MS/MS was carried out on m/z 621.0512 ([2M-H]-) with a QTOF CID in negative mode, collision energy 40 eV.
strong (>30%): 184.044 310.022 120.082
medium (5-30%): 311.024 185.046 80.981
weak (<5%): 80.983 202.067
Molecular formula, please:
C13H13NO4S2
Assign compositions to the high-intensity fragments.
310.022 C13H12NO4S2-; 184.044 C8H10NO2S-; 120.082 C8H10N-; 80.981 C4HS-
Name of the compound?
5-[(3,4-dimethylphenyl)sulfamoyl]thiophene-3-carboxylic acid
Structure, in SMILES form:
c1(S(=O)(=O)Nc2ccc(C)c(C)c2)cc(C(=O)O)cs1
